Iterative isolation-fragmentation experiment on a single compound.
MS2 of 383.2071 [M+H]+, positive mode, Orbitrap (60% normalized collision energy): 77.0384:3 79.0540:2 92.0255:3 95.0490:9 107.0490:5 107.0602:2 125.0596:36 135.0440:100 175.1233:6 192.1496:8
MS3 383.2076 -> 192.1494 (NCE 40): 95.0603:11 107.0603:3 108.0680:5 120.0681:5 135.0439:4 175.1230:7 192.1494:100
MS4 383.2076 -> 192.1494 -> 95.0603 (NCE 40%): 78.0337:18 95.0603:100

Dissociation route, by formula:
C21H27N4O3+ -(C10H9NO3)-> C11H18N3+ -(C6H11N)-> C5H7N2+
Formula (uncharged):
C21H26N4O3
What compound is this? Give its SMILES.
COc1cccc(C(=O)NCC(=O)NCC2CCN(c3ccncc3)CC2)c1
